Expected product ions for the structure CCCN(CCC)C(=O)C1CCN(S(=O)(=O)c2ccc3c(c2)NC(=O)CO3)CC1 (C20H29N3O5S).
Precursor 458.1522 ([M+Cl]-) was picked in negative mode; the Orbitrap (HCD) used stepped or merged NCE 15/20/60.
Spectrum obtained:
```text
[119.0369, 6%];
[133.0163, 4%];
[135.0318, 19%];
[146.0239, 6%];
[147.0318, 41%];
[180.9830, 5%];
[182.9986, 20%];
[210.9933, 3%];
[392.1645, 4%] C19H26N3O4S-;
[394.1797, 21%] C19H28N3O4S-;
[422.1757, 100%] C20H28N3O5S-;
[458.1525, 8%]
```
